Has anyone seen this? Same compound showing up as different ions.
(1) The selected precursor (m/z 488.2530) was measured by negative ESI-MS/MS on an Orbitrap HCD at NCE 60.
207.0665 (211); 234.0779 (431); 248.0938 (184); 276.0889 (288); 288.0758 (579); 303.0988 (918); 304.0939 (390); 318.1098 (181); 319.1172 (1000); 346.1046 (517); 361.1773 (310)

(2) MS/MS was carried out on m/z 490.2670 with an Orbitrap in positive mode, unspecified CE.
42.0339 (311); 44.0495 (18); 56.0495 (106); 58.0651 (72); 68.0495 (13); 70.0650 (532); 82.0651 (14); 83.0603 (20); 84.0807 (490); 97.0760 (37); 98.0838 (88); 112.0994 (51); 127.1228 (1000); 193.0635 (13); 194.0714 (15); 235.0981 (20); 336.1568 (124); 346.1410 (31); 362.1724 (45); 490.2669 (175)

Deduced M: 489.2603 from 488.2530 as [M-H]-; 489.2597 from 490.2670 as [M+H]+.
{"formula": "C25H31N9O2", "fragments": "from the [M-H]- precursor, 361.1773 C20H21N6O-; 346.1046 C17H12N7O2-; 303.0988 C16H11N6O-; 276.0889 C15H10N5O-; 234.0779 C13H8N5-", "smiles": "COc1nn(C)cc1Nc1nccc(-c2c[nH]c3c(NC(=O)C(C)N4CCN(C)CC4)cccc23)n1", "name": "golidocitinib"}
